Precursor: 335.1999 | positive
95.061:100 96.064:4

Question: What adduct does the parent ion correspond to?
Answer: [M+H]+
Question: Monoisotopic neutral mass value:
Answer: 334.1917
Question: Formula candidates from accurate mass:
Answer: C15H30N2O4S (0.0 ppm), C16H23FN6O (+2.7 ppm), C21H25F3 (+5.4 ppm); 27 CHNOPSFCl formulas within 10 ppm
Question: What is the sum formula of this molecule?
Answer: C16H23FN6O
Question: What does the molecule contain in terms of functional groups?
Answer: alcohol, tertiary amine, pyrrolidine, pyrazole, pyrimidine
Question: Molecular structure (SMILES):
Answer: CN(CC1CC(F)CN1Cc1cnn(C)c1)c1nccc(CO)n1
Question: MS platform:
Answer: Bruker timsTOF Pro 2
Question: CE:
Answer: 60 eV
Question: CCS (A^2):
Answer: 170.9
